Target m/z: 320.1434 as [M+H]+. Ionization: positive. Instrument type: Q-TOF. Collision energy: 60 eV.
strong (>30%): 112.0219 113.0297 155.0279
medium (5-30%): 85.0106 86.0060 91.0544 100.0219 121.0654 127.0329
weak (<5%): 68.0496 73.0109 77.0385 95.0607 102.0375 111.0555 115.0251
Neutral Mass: 319.1354
Fragments: 155.0279 C6H7N2OS+, 127.0329 C5H7N2S+, 121.0654 C8H9O+, 113.0297 C5H7NS+, 112.0219 C5H6NS+, 100.0219 C4H6NS+, 91.0544 C7H7+, 86.0060 C3H4NS+
Formula: C16H21N3O2S
Rdbe: 8
Groups: urea; benzene ring; thiazole
Smiles: Cc1cccc(OCC(C)NC(=O)NCc2scnc2C)c1
